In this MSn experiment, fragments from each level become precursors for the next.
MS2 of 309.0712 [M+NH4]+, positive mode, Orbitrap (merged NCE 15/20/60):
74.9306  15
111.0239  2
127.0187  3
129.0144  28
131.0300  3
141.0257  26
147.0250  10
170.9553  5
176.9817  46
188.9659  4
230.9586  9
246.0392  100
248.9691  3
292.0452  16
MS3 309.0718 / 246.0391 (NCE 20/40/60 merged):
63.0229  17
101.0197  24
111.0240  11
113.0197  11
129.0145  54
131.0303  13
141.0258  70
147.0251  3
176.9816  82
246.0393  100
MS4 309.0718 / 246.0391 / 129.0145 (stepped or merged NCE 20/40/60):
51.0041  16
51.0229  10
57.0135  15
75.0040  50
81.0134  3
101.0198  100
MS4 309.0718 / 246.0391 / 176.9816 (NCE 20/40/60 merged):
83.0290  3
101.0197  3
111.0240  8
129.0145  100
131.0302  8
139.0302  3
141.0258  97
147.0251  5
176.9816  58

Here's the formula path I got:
C11H15F2N2O4S+, minus CH5NO2 gives C10H10F2NO2S+, minus C4H7N gives C6H3F2O2S+
FORMULA	C11H11F2NO4S
SMILES	C1CC(C(=O)O)N(S(=O)(=O)c2c(F)cccc2F)C1
